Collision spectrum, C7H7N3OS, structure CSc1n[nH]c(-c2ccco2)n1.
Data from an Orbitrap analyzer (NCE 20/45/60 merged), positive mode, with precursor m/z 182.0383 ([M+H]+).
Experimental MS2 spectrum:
43.0290 (4), 46.9949 (4) (CH3S+), 62.0058 (5), 67.0415 (5), 73.9931 (3), 74.0057 (5), 81.0446 (4), 89.0166 (10), 94.0286 (39), 154.0434 (5) (C6H8N3S+), 167.0149 (12) (C6H5N3OS+), 182.0384 (100) (C7H8N3OS+)
